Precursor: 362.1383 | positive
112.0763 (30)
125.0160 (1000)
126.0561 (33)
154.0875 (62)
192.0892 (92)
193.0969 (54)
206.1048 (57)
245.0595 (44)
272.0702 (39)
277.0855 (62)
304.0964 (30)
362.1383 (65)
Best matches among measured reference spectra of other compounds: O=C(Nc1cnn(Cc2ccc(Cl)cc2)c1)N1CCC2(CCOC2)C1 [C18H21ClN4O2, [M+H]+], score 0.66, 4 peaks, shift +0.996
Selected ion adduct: [M+H]+
Which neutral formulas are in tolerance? C14H20F5NO4 (-0.6 ppm), C17H20ClN5O2 (+1.3 ppm), C10H19N9O4S (+8.2 ppm); 85 CHNOPSFCl formulas within 10 ppm
What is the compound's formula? C17H20ClN5O2
Which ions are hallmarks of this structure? 125.0160 = chlorobenzyl
Structural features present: alcohol, methoxy, benzene ring, pyrimidine, aryl chloride
What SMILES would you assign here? COCc1cc(N(CCCO)Cc2cccc(Cl)c2)n2ncnc2n1
MS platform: Bruker timsTOF Pro 2
CE: 40 eV
CCS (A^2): 186.4
